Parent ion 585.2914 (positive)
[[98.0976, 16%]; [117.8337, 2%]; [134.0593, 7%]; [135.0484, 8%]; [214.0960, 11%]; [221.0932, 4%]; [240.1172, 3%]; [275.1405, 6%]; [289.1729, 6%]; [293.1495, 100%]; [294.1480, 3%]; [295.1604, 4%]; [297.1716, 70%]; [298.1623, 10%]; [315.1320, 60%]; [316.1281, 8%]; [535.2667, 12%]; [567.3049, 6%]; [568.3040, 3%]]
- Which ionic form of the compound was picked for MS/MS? [2M+H]+
- What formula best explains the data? C15H20N2O4
- Which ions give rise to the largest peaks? 293.1495 C15H21N2O4+, 275.1405 C15H19N2O3+, 221.0932 C11H13N2O3+, 134.0593 C8H8NO+, 98.0976 C6H12N+
- Putative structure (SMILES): c1ccc(C(=O)O)cc1CNC(=O)N1CC(C)CC(O)C1
- Instrument: Bruker timsTOF Pro 2
- CE: stepped 20/40/60 eV
- CCS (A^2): 280.0
